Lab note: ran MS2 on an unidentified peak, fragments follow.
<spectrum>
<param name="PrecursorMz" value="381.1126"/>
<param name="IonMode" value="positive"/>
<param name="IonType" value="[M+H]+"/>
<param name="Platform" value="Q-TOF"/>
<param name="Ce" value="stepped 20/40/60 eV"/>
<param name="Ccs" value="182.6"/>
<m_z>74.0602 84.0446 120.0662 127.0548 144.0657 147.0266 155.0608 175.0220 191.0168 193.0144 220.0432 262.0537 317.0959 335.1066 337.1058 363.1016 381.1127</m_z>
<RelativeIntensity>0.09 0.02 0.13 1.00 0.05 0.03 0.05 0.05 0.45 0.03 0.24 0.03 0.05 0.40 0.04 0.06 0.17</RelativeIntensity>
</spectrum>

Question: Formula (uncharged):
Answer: C17H20N2O6S
Question: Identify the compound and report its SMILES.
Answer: CC(O)(CNC(=O)CCNS(=O)(=O)c1ccc2ccccc2c1)C(=O)O
